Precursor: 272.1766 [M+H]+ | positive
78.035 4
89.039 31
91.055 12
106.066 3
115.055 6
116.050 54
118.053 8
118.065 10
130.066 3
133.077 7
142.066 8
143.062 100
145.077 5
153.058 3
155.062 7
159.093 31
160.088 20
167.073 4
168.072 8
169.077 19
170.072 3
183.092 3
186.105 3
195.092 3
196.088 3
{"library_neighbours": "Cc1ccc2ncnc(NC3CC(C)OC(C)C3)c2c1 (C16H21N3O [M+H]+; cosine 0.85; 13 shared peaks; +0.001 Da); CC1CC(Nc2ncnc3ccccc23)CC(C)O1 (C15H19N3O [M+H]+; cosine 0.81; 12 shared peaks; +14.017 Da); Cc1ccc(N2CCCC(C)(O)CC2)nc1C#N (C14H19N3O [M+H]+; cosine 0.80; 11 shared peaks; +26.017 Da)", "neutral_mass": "271.1685", "candidate_formulas": "C14H26NO2P (-2.9 ppm), C16H21N3O (+3.2 ppm), C10H23F2N3O3 (-5.3 ppm), C11H21F4N3 (+8.0 ppm), C13H25N3OS (-9.3 ppm); 9 CHNOPSFCl formulas within 10 ppm", "formula": "C16H21N3O", "groups": "benzene ring, pyrimidine", "smiles": "Cc1ccc2ncnc(NC3CC(OC(C)C)C3)c2c1", "instrument": "Bruker timsTOF Pro 2", "collision_energy": "60 eV", "ccs": "164.8"}
